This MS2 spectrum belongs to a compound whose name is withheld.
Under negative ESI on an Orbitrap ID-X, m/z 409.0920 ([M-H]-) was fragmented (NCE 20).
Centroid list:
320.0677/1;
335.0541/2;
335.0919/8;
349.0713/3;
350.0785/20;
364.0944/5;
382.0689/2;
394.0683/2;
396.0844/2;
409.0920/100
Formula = C22H18O8
Smiles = COc1cc(-c2c3c(c(O)c4cc5c(cc24)OCO5)COC3=O)cc(OC)c1OC
Name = Dehydropodophyllotoxin
Reported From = Hernandia ovigera, Hernandia guianensis, Condea verticillata, among others
